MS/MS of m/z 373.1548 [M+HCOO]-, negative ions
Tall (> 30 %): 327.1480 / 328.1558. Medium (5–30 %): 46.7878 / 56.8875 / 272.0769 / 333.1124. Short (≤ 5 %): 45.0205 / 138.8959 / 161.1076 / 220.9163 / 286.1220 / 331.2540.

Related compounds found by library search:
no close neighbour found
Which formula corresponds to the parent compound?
C14H24N4O3S
Which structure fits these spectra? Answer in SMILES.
NS(=O)(=O)c1cnn(CCC(=O)NCCC2CCCCC2)c1
Which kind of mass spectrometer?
Bruker timsTOF Pro 2
CE:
20 eV
Collision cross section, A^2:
258.6
